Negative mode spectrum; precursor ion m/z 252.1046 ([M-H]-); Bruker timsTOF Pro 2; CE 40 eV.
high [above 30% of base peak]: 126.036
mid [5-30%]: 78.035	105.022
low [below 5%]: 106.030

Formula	C13H16FNO3
Fragments	126.036 C6H5FNO-; 106.030 C6H4NO-; 105.022 C6H3NO-; 78.035 C5H4N-
Smiles	C1COCCC1CC(=O)Nc1c(O)cccc1F
Name	N-(2-fluoro-6-hydroxyphenyl)-2-(oxan-4-yl)acetamide
